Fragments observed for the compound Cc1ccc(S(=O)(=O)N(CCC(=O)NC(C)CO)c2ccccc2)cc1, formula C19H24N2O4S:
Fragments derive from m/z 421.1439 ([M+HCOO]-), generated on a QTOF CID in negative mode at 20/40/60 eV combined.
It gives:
92.050 / 4 | 182.097 / 7 | 246.060 / 100 | 375.138 / 9
CCS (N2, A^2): 192.2
